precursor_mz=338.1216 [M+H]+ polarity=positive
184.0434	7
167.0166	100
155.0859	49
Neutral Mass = 337.1136
Formula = C20H19NO2S
Smiles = CC(NC(=O)c1ccccc1S(C)=O)c1ccc2ccccc2c1
Instrument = Bruker timsTOF Pro 2
Collision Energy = 20 eV
Ccs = 182.6
